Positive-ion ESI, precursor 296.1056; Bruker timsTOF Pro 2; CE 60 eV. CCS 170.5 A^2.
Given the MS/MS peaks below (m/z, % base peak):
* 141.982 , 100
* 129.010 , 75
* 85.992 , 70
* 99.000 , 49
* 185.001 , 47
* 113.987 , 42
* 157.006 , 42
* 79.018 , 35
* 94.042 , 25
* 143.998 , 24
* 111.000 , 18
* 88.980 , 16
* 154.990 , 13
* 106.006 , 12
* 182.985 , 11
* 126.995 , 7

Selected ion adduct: [M+H]+
Suggest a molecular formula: C15H18ClNO3
Tentative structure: CC#CCCNC(=O)c1cc(Cl)c(OCC)c(OC)c1
So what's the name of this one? 3-chloro-4-ethoxy-5-methoxy-N-(pent-3-yn-1-yl)benzamide
